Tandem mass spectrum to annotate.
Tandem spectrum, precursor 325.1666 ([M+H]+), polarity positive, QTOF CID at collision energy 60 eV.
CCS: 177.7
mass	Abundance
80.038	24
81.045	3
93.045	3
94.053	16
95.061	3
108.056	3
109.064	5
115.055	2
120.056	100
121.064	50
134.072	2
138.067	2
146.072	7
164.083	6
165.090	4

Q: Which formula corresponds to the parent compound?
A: C18H20N4O2
Q: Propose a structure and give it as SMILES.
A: O=C(C1CC(O)CN1c1ccncn1)N1CCc2ccccc2C1
Q: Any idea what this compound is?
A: 1-(pyrimidin-4-yl)-5-(1,2,3,4-tetrahydroisoquinoline-2-carbonyl)pyrrolidin-3-ol
